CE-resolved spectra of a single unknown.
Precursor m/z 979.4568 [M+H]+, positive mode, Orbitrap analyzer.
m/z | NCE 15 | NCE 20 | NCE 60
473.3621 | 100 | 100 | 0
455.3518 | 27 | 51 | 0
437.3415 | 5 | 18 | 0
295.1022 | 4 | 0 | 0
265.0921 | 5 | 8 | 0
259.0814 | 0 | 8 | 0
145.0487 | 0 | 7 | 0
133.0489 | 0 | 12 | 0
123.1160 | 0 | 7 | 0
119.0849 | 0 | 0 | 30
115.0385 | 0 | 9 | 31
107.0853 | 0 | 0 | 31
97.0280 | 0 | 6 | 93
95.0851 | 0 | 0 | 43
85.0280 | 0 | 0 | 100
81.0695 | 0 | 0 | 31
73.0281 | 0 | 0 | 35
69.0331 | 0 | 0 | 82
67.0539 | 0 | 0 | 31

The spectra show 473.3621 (C30H49O4+) as the strongest signal at low energy, with 85.0280 (C4H5O2+) taking its place at high energy.
FRAGMENTS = 473.3621 C30H49O4+; 455.3518 C30H47O3+; 437.3415 C30H45O2+; 133.0489 C5H9O4+; 115.0385 C5H7O3+; 107.0853 C8H11+; 97.0280 C5H5O2+; 95.0851 C7H11+
FORMULA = C46H74O20S
CLASS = Prenol lipids
NP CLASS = Terpenoids / Triterpenoids
SMILES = CC(C)=CC1COC23CC4(CO2)C(CCC2C5(C)CCC(OC6OCC(O)C(OC7OC(COS(=O)(=O)O)C(O)C(O)C7O)C6OC6OC(CO)C(O)C6O)C(C)(C)C5CCC24C)C3C1(C)O
NAME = Bacopaside I
